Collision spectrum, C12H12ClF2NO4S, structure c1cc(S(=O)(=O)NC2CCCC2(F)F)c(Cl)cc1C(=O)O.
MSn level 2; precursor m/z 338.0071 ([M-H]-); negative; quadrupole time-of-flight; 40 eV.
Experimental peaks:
S [>30%]: m/z 111.002 / 174.963 / 189.974 / 274.011
M [5-30%]: m/z 98.041 / 125.004 / 126.012 / 164.019 / 190.043 / 254.004 / 294.018
W [<5%]: m/z 210.049
